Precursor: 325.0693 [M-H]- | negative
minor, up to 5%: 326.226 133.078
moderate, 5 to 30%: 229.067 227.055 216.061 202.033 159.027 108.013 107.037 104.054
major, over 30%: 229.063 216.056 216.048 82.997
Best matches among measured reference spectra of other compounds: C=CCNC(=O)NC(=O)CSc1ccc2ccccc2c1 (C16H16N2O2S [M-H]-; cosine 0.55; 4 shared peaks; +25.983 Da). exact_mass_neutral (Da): 326.0759. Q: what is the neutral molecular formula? C14H18N2O3S2. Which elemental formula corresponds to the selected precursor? C14H17N2O3S2-. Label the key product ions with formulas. 229.067 C9H13N2O3S-, 216.048 C12H10NOS-, 202.033 C11H8NOS-, 108.013 C2H6NO2S-, 82.997 C4H3S-. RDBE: 7. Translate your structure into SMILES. COc1cc(NCc2ccsc2)ccc1S(=O)(=O)N(C)C. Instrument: Bruker timsTOF Pro 2. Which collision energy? 40 eV. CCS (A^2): 177.2.
